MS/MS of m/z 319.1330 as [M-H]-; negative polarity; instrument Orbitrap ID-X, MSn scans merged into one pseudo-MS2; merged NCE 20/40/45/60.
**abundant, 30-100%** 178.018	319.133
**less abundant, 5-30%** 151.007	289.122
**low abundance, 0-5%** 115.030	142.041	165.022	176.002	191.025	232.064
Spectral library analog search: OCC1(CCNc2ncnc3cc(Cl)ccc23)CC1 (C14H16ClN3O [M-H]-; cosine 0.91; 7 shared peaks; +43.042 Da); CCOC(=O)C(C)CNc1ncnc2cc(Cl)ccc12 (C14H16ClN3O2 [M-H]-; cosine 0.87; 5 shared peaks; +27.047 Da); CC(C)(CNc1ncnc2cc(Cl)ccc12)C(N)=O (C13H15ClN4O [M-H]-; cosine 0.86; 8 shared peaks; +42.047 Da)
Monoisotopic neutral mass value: 320.1404
What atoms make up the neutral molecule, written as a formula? C16H21ClN4O
Identify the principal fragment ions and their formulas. 289.122 C15H18ClN4-, 178.018 C8H5ClN3-, 176.002 C8H3ClN3-
Neutral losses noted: CH2O (formaldehyde) to 289.122
Putative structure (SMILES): Clc1ccc2c(NCCCCN3CCOCC3)ncnc2c1
